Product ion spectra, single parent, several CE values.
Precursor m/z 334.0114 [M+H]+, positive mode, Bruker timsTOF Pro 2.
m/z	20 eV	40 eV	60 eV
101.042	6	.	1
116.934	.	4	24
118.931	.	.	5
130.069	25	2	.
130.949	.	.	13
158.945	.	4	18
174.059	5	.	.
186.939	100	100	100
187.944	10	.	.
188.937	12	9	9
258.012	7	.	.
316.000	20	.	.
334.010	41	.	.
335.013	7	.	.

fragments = 316.000 C12H15BrNO2S+; 186.939 C6H4BrO2+; 158.945 C5H4BrO+; 130.949 C4H4Br+; 130.069 C6H12NS+; 116.934 C3H2Br+
formula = C12H16BrNO3S
smiles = N1(C(=O)c2cc(Br)oc2C)CCS(=O)CC(C)C1
